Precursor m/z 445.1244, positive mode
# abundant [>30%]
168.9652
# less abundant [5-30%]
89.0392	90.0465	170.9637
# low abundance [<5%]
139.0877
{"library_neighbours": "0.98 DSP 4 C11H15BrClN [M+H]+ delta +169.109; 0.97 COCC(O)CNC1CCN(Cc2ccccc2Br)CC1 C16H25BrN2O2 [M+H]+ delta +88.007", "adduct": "[M+H]+", "formula": "C21H25BrN4O2", "smiles": "Cc1nn(Cc2cccc(Br)c2)c(C)c1C(=O)N1CCC2(CC1)CNC(=O)C2", "name": "8-{1-[(3-bromophenyl)methyl]-3,5-dimethyl-1H-pyrazole-4-carbonyl}-2,8-diazaspiro[4.5]decan-3-one", "instrument": "Bruker timsTOF Pro 2", "collision_energy": "60 eV", "ccs": "210.0"}
